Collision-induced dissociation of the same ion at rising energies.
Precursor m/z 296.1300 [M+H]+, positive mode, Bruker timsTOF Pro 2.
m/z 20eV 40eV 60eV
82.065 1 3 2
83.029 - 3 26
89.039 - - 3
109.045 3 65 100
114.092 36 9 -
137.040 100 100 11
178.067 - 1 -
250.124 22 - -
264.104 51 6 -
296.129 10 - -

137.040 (C8H6FO+) rules the low-energy spectrum, and 109.045 (C7H6F+) rules the high-energy one.
Which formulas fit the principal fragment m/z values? 264.104 C14H15FNO3+; 250.124 C14H17FNO2+; 137.040 C8H6FO+; 114.092 C6H12NO+; 109.045 C7H6F+. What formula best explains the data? C15H18FNO4. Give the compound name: 1-(5-fluoro-2-methylbenzoyl)-2-(methoxymethyl)pyrrolidine-2-carboxylic acid. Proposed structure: COCC1(C(=O)O)CCCN1C(=O)c1cc(F)ccc1C.
